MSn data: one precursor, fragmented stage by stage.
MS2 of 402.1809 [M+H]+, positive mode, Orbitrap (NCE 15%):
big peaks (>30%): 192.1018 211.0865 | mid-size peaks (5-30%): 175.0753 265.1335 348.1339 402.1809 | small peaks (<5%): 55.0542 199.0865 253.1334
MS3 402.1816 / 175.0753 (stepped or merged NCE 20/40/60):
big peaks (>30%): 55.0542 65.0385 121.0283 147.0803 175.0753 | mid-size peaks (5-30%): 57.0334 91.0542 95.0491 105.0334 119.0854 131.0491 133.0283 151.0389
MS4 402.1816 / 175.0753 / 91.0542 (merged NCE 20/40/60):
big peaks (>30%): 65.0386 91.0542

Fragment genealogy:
C24H24N3O3+, minus C13H13N3O gives C11H11O2+, minus C4H4O2 gives C7H7+
{"formula": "C24H23N3O3", "smiles": "O=C(Nc1ccc(CNC(=O)c2ccccc2OCC2CC2)cc1)c1ccncc1"}
